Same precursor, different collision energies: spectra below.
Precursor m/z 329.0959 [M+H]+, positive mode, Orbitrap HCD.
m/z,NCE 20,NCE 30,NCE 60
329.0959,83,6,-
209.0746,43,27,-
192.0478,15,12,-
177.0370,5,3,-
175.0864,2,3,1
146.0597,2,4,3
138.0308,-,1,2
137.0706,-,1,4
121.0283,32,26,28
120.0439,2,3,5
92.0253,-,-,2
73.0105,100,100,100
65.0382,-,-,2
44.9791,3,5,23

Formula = C17H16N2O3S
Smiles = c1cccc(C(=O)NN=Cc2cccc(OC3CSC3)c2)c1O
